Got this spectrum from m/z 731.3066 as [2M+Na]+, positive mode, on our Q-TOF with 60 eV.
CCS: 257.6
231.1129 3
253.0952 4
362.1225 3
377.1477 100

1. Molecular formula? C20H22N2O4
2. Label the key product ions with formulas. 377.1477 C20H22N2NaO4+; 253.0952 C13H14N2NaO2+; 231.1129 C13H15N2O2+
3. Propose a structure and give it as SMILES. COc1ccccc1OCCNC(=O)c1ccc2c(c1)CCN2C(C)=O
4. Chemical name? 1-acetyl-N-[2-(2-methoxyphenoxy)ethyl]-2,3-dihydro-1H-indole-5-carboxamide
